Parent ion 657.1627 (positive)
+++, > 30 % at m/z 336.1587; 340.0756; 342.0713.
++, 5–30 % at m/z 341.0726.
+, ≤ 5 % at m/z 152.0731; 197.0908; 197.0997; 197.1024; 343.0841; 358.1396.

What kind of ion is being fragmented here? [2M+Na]+. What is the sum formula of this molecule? C14H20ClNO3S. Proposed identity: 4-chloro-N-cycloheptyl-3-methoxybenzene-1-sulfonamide. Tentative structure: COc1cc(S(=O)(=O)NC2CCCCCC2)ccc1Cl. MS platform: Bruker timsTOF Pro 2. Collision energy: 20 eV. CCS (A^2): 264.2.
